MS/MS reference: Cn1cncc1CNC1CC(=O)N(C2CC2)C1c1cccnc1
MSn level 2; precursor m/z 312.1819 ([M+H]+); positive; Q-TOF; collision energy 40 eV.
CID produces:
Mz:95.061 | intensity:100 | ion:C5H7N2+; Mz:83.061 | intensity:37 | ion:C4H7N2+; Mz:164.083 | intensity:12 | ion:C8H10N3O+; Mz:118.066 | intensity:8 | ion:C8H8N+; Mz:173.105 | intensity:7; Mz:145.077 | intensity:6 | ion:C9H9N2+; Mz:201.102 | intensity:4 | ion:C12H13N2O+; Mz:312.184 | intensity:3 | ion:C17H22N5O+
